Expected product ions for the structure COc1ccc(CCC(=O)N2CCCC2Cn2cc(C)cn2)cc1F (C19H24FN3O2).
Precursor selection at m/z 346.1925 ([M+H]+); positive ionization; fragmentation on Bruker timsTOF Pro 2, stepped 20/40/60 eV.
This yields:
mz[77.039] = 0.05 "C6H5+" | mz[84.081] = 0.18 "C5H10N+" | mz[105.034] = 0.05 "C7H5O+" | mz[139.056] = 1.00 "C8H8FO+" | mz[166.134] = 0.06 "C9H16N3+" | mz[264.140] = 0.81 "C15H19FNO2+" | mz[346.193] = 0.28 "C19H25FN3O2+"
